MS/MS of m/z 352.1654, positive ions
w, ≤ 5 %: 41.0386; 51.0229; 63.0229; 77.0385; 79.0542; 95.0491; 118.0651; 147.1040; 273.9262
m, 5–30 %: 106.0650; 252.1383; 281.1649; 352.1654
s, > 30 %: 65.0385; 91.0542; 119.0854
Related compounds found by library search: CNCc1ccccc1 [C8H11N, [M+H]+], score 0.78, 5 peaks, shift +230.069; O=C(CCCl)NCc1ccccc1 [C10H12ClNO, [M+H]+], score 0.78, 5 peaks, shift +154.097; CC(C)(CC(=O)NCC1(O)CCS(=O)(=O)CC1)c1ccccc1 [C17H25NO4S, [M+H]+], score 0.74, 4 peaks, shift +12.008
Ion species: [M+H]+
Formula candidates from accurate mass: C12H22F5N3O3 (0.0 ppm), C20H21N3O3 (-0.5 ppm), C16H25F3NO2P (+1.8 ppm), C14H22N7O2P (+2.5 ppm), C13H18FN9O2 (+3.9 ppm); 25 CHNOPSFCl formulas within 5 ppm
Which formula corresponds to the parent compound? C20H21N3O3
Exercise: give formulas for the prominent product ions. 281.1649 C18H21N2O+, 252.1383 C17H18NO+, 119.0854 C9H11+, 106.0650 C7H8N+, 91.0542 C7H7+, 51.0229 C4H3+, 41.0386 C3H5+
Can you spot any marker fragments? 91.0542 = benzyl/tropylium, 77.0385 = phenyl
Annotated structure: CC(C)(C(=O)Nc1ccc(CC2NC(=O)NC2=O)cc1)c1ccccc1
Instrument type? Orbitrap ID-X, MSn scans merged into one pseudo-MS2
Collision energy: stepped or merged NCE 20/30/40/60
